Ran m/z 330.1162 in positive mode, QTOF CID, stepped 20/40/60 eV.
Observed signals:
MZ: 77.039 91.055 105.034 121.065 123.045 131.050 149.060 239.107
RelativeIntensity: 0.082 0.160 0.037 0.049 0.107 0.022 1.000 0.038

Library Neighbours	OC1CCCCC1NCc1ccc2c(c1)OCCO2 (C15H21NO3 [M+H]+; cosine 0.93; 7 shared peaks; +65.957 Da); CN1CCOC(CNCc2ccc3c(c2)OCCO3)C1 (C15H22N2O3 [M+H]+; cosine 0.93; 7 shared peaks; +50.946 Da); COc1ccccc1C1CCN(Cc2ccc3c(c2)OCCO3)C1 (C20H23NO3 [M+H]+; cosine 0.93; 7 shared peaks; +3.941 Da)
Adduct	[M+H]+
Neutral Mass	329.1086
Candidate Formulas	C18H19NO3S (+1.1 ppm), C11H25ClN3O2PS (-1.3 ppm), C12H25Cl2N3OS (-1.9 ppm), C12H20N5O2PS (+4.2 ppm), C15H18ClF2N3O (-5.2 ppm); 57 CHNOPSFCl formulas within 10 ppm
Formula	C18H19NO3S
Diagnostic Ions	91.055 = benzyl/tropylium, 77.039 = phenyl
Smiles	S(CC(=O)NCc1ccc2c(c1)OCCO2)Cc1ccccc1
